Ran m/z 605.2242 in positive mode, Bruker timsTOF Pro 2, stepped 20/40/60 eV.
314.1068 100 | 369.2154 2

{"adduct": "[2M+Na]+", "formula": "C15H15F2N3O", "rdbe": "9"}
